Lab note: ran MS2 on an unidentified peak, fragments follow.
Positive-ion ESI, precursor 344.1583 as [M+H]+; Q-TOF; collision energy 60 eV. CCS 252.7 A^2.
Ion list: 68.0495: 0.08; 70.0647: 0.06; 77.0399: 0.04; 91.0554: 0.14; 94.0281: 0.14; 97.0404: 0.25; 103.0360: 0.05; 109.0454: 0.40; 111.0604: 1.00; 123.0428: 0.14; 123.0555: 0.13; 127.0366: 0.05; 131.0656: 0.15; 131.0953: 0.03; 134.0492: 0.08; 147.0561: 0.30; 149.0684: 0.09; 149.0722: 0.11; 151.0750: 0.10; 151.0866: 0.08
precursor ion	C16H21F3N3O2+
fragments	131.0656 C7H9F2+, 123.0428 C5H6F3+, 111.0604 C7H8F+, 109.0454 C7H6F+, 94.0281 C5H4NO+
formula	C16H20F3N3O2
smiles	O=C(C1CCCC(C(F)(F)F)C1)N1CCCC1c1ccc(O)nn1
